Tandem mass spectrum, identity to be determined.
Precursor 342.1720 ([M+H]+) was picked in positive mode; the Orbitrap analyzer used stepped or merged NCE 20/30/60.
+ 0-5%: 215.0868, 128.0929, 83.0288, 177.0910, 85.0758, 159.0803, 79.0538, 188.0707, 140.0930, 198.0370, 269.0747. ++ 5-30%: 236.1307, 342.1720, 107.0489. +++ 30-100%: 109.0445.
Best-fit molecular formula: C18H20FN5O. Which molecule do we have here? N-{2-[(4-fluorobenzyl)oxy]benzyl}-1-propyl-1H-tetrazol-5-amine. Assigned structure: CCCn1nnnc1NCc1ccccc1OCc1ccc(F)cc1.
